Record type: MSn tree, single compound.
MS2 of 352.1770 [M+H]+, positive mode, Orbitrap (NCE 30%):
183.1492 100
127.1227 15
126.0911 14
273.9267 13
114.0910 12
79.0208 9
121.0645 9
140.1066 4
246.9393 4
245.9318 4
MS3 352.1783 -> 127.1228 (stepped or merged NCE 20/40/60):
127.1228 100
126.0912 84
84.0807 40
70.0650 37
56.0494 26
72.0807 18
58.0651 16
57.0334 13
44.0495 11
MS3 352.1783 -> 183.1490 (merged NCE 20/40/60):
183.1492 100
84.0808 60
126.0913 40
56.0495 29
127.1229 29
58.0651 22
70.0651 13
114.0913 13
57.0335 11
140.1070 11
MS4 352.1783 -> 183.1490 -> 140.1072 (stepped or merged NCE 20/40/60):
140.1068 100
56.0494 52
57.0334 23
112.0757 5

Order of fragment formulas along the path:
C18H27ClN3O2+ -(C11H12ClNO2)-> C7H15N2+
C18H27ClN3O2+ -(C8H8ClNO)-> C10H19N2O+ -(C2H5N)-> C8H14NO+
Formula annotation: C18H26ClN3O2
Structure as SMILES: C(=O)(Nc1cccc(Cl)c1C)C(C)N1CCCN(C(=O)CC)CC1
